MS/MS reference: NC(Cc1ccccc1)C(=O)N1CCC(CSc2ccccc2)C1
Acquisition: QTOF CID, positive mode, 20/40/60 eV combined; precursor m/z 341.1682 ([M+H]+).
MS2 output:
MZ, Height %, label
194.101, 100, C11H16NS+
120.082, 77, C8H10N+
341.169, 53, C20H25N2OS+
103.055, 19, C8H7+
177.074, 7, C11H13S+
84.082, 7, C5H10N+
77.039, 4, C6H5+
135.027, 3, C8H7S+
CCS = 176.3
